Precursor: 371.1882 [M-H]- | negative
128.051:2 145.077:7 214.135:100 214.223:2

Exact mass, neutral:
372.1950
Q: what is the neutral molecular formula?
C23H24N4O
Major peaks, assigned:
214.135 C13H16N3-; 145.077 C9H9N2-
What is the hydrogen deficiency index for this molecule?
14
Best-matching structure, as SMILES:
Cc1ccc2[nH]c(C3CCCN(C(=O)Cc4c[nH]c5ccccc45)C3)nc2c1
Instrument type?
Bruker timsTOF Pro 2
CE:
40 eV
Collision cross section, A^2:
190.5
